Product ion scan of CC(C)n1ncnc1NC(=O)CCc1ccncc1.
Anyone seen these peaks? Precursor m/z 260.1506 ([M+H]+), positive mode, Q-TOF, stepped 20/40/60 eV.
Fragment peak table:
[77.0393,9]
[78.0351,6]
[79.0550,5]
[80.0506,6]
[85.0515,27]
[93.0578,3]
[106.0657,100]
[127.0984,25]
[134.0604,95]
[218.1042,36]
[260.1511,31]
CCS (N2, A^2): 164.4
